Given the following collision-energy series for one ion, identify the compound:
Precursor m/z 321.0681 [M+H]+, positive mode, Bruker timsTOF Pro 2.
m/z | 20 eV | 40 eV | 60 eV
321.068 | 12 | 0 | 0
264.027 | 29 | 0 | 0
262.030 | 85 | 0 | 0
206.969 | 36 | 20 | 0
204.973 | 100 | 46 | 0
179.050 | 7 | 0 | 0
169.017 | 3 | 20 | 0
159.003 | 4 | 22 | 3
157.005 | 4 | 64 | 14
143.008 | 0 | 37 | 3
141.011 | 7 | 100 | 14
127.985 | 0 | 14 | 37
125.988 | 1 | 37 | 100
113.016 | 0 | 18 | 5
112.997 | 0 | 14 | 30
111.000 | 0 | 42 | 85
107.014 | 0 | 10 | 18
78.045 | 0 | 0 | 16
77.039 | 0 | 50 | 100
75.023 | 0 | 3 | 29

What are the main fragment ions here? 262.030 C10H13ClNO3S+; 204.973 C7H6ClO3S+; 141.011 C7H6ClO+; 113.016 C6H6Cl+; 111.000 C6H4Cl+; 77.039 C6H5+; 75.023 C6H3+
What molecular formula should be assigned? C12H17ClN2O4S
Translate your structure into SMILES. CCN(CC(=O)NC)S(=O)(=O)c1ccc(OC)c(Cl)c1
